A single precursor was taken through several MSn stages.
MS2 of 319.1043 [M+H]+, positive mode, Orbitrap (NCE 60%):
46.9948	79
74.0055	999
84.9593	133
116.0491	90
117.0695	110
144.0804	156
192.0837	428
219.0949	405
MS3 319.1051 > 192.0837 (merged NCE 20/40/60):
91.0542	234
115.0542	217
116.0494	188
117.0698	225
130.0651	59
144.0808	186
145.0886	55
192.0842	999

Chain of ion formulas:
C15H19N4S2+ -(C4H5N3S)-> C11H14NS+
Elemental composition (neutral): C15H18N4S2
Enter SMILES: CSc1nncc(-c2cc3c(c(SC)n2)CCCCC3)n1
